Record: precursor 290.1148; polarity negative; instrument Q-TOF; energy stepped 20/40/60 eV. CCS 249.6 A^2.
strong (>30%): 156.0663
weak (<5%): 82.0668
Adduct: [M-H]-
Formula: C14H17N3O4
Groups: carboxylic acid; urea; pyridine; pyrrolidine
Smiles: Cc1cnccc1NC(=O)N1CC2COCC2(C(=O)O)C1
